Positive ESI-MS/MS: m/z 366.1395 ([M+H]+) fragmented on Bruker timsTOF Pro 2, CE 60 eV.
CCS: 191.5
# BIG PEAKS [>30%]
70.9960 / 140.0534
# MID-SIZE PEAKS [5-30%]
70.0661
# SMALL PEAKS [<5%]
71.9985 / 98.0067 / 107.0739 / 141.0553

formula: C19H19N5OS
groups: benzene ring; pyrazole; thiazole; pyrimidine
smiles: Cc1ccccc1-n1ncc2c(=O)n(Cc3csc(C(C)C)n3)cnc21
